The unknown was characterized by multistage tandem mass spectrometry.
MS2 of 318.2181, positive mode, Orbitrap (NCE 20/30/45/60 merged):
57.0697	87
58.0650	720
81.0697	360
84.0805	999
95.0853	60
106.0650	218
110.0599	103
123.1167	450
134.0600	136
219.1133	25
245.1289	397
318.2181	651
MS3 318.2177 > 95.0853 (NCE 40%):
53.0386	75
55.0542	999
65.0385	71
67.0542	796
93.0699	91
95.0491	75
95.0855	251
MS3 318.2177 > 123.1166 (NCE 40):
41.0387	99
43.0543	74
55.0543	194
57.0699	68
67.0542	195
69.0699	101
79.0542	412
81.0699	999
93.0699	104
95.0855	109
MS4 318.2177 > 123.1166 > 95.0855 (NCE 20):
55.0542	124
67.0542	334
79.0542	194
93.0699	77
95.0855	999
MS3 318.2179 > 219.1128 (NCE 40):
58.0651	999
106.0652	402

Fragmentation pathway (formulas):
C18H28N3O2+ -(C11H17N3O2)-> C7H11+
C18H28N3O2+ -(C9H13N3O2)-> C9H15+ -(C2H4)-> C7H11+
C18H28N3O2+ -(C6H13N)-> C12H15N2O2+
1. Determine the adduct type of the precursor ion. [M+H]+
2. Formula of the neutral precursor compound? C18H27N3O2
3. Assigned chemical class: Amino acids, peptides, and analogues
4. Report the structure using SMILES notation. C1C(NC(=O)C(=O)Nc2ccc(C)cc2)CC(C)(C)NC1(C)C
